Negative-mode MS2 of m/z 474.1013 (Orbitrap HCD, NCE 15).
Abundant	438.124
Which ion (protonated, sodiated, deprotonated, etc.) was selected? [M+Cl]-. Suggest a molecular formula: C21H21N5O4S. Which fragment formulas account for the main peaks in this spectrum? 438.124 C21H20N5O4S-. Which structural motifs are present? amide, methoxy, benzene ring. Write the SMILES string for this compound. CCc1nnc2sc(-c3ccc(NC(=O)c4cc(OC)c(OC)c(OC)c4)cc3)nn12. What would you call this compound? N-[4-(3-ethyl[1,2,4]triazolo[3,4-b][1,3,4]thiadiazol-6-yl)phenyl]-3,4,5-trimethoxybenzamide.
